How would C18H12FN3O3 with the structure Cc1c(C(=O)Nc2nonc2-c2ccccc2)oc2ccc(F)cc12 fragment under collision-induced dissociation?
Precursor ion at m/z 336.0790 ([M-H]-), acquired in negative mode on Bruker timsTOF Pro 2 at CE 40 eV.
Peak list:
(217.0421 100); (149.0407 38) (C9H6FO-); (121.0458 26) (C8H6F-); (161.0408 18) (C10H6FO-); (101.0398 4) (C8H5-); (216.0350 3); (141.0330 2) (C10H5O-); (135.0251 2) (C8H4FO-)
CCS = 177.6
